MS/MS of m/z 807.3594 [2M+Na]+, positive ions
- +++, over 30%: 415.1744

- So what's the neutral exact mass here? 392.1848
- What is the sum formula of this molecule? C22H24N4O3
- MS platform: Bruker timsTOF Pro 2
- Collision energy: 40 eV
- Collision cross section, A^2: 282.9
